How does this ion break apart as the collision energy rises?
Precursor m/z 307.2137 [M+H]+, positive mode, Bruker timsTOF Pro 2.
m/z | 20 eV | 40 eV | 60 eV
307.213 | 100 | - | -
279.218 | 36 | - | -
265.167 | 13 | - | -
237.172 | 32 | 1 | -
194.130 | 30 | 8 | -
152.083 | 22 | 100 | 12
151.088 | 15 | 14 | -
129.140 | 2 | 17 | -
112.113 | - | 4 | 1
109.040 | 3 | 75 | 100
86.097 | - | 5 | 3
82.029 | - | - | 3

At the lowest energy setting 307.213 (C16H27N4O2+) is the base peak; at the highest, 109.040 (C5H5N2O+) is.
Assign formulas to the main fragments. 279.218 C15H27N4O+; 265.167 C13H21N4O2+; 237.172 C12H21N4O+; 194.130 C10H16N3O+; 152.083 C7H10N3O+; 151.088 C8H11N2O+; 129.140 C7H17N2+; 109.040 C5H5N2O+. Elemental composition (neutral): C16H26N4O2. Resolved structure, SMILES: n1c(C)c(C(=O)N2CCNC(=O)C2CC(C)C)cn1C(C)C.
